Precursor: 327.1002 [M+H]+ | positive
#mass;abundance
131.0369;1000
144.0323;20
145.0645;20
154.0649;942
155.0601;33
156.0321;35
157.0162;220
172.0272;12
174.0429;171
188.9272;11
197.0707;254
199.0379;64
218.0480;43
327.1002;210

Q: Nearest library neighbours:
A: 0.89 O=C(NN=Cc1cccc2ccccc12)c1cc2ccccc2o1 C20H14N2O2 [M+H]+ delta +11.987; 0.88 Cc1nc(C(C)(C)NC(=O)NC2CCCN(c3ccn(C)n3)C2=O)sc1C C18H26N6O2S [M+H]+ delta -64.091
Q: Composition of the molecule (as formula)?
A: C17H15ClN4O
Q: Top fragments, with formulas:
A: 197.0707 C12H9N2O+; 154.0649 C11H8N+; 131.0369 C5H8ClN2+
Q: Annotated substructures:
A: amide, benzene ring, pyrazole, aryl chloride
Q: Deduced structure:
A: c1ccc2cccc(C=NNC(=O)c3c(Cl)c(C)nn3C)c2c1
Q: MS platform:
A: Orbitrap ID-X
Q: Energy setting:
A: NCE 30
